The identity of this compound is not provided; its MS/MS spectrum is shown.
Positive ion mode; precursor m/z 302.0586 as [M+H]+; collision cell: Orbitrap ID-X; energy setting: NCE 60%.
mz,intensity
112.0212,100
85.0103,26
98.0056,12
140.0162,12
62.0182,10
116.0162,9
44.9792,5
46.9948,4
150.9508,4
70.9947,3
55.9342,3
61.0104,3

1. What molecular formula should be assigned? C14H11N3O3S
2. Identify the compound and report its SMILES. c1nc(CCc2nc(-c3ccc4c(c3)OCO4)no2)cs1
